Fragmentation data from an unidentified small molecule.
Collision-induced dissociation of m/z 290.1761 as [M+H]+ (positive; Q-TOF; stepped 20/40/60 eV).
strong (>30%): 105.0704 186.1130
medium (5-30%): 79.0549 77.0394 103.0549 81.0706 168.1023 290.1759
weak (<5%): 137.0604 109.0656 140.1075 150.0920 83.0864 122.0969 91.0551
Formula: C17H23NO3
Smiles: OC(=O)C1CCC(C(=O)N(C)C(C)c2ccccc2)CC1
Name: (1r,4r)-4-[methyl(1-phenylethyl)carbamoyl]cyclohexane-1-carboxylic acid
